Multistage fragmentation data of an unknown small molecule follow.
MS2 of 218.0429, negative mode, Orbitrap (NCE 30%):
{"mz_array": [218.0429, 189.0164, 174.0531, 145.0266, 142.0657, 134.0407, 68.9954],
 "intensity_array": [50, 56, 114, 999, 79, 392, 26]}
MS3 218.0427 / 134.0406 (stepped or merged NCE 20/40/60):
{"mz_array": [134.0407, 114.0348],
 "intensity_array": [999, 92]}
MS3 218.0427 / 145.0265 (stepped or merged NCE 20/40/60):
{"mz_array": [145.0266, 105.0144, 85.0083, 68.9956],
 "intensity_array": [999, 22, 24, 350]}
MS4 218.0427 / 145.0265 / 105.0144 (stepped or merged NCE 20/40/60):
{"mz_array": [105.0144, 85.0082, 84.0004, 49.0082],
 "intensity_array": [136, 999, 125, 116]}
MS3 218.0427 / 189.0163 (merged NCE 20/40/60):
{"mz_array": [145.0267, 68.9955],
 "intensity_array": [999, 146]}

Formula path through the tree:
C9H7F3NO2-, minus CH2F2O2 gives C8H5FN-
C9H7F3NO2-, minus C2H3NO2 gives C7H4F3-, minus F2H2 gives C7H2F-
C9H7F3NO2-, minus CH3N gives C8H4F3O2-
Question: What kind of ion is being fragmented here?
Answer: [M-H]-
Question: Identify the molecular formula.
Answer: C9H8F3NO2
Question: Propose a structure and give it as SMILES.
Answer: c1ccc(C(F)(F)F)c(NCC(=O)O)c1
